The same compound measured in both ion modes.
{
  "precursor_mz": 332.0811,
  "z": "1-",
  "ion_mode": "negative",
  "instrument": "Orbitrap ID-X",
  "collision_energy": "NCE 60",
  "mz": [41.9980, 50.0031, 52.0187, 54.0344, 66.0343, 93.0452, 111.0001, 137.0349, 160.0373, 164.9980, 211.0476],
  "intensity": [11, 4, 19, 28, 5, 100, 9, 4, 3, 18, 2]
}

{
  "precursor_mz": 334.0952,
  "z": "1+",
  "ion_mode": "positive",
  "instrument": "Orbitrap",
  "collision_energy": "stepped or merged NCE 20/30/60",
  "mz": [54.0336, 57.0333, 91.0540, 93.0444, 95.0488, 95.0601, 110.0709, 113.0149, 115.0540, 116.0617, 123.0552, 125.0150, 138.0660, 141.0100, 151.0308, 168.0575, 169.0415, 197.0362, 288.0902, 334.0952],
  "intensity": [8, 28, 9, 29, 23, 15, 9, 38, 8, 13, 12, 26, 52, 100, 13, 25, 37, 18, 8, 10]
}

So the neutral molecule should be 333.0884 from 332.0811 as [M-H]-; 333.0879 from 334.0952 as [M+H]+.
{"formula": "C16H16ClN3O3", "fragments": "from the [M-H]- precursor, 164.9980 C8H4ClNO-, 93.0452 C5H5N2-, 54.0344 C3H4N-, 52.0187 C3H2N-, 41.9980 CNO-", "smiles": "CCC(NC(=O)c1ccnc(C)n1)(C(=O)O)c1ccc(Cl)cc1"}
